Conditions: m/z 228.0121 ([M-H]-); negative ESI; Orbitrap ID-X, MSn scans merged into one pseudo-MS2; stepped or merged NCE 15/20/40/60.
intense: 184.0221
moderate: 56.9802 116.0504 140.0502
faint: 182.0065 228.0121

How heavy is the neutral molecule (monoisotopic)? 229.0197. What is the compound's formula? C12H7NO2S. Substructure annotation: carboxylic acid, benzene ring, pyridine, thiophene. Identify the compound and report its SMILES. O=C(O)c1cc2cc3ccccc3nc2s1.
